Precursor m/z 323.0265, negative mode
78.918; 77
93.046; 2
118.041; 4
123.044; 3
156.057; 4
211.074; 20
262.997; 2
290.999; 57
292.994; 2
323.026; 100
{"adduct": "[M-H]-", "formula": "C11H13BrN6O", "neutral_losses": "CH4O (methanol) to 290.999", "smiles": "COC1CN(c2ncncc2Br)CC1c1c[nH]nn1", "instrument": "Bruker timsTOF Pro 2", "collision_energy": "20/40/60 eV combined", "ccs": "181.7"}
